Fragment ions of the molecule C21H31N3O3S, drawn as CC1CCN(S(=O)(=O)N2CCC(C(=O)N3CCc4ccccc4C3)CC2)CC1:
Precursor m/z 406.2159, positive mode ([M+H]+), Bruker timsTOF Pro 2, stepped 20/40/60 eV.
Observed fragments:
# abundant (above 30% of base peak)
307.112 82.065
# less abundant (5-30%)
134.097 279.117 406.216 309.110 132.081
# low abundance (below 5%)
243.150 84.081
